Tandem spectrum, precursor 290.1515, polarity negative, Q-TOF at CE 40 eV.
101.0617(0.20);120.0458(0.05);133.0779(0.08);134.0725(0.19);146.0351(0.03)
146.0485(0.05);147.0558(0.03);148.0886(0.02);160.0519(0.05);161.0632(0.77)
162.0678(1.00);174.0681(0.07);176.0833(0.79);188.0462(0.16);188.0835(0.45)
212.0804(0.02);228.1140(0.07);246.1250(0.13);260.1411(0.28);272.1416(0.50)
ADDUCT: [M-H]-
CANDIDATE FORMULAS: C15H21N3O3 (+1.7 ppm), C13H26NO4P (-4.0 ppm), C10H21F4N3O2 (+6.1 ppm); 14 CHNOPSFCl formulas within 10 ppm
FORMULA: C15H21N3O3
NEUTRAL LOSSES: H2O (water) to 272.1416; CH2O (formaldehyde) to 260.1411
NAME: N-[1-(2-hydroxyethyl)-3-(2-methylfuran-3-yl)-1H-pyrazol-5-yl]-3-methylbutanamide
SMILES: Cc1occc1-c1cc(NC(=O)CC(C)C)n(CCO)n1
